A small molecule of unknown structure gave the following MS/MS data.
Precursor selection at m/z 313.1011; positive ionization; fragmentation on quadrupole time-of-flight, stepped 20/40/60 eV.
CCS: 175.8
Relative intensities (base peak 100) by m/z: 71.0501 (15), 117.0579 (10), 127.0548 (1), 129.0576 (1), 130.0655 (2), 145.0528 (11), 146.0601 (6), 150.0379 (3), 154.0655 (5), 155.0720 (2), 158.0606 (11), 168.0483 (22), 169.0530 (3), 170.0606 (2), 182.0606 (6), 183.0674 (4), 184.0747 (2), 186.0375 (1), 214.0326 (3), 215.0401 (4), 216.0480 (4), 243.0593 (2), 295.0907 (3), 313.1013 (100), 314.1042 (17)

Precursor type [M+H]+; M(neutral) = 313.1011 - 1.0073 = 312.0938 Da.
With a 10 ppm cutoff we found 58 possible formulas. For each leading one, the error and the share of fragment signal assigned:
C8H18FN6O2PS +1.5 ppm, 88%
C17H16N2O2S +1.8 ppm, 88%
C12H11F3N6O -2.6 ppm, 85%
C14H14F2N2O4 +5.3 ppm, 81%
C10H13FN8OS +6.8 ppm, 88%
Rather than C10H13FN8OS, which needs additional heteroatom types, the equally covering C17H16N2O2S is selected (+1.8 ppm, RDBE 11).
Going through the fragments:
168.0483 C8H10NOS+, loss of C9H7NO
158.0606 C10H8NO+, loss of C7H9NOS
146.0601 C9H8NO+, loss of C8H9NOS
145.0528 C9H7NO+, loss of C8H10NOS
117.0579 C8H7N+, loss of C9H10NO2S
71.0501 C4H7O+, loss of C13H10N2OS
Each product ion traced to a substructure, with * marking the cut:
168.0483 *Cc1csc(C2CCCO2)n1
158.0606 *COc1cccc2ncccc12
146.0601 *Oc1cccc2ncccc12
145.0528 *Oc1cccc2ncccc12
We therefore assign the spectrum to c1cc(OCc2csc(C3CCCO3)n2)c2cccnc2c1, a compound of formula C17H16N2O2S.
Alternative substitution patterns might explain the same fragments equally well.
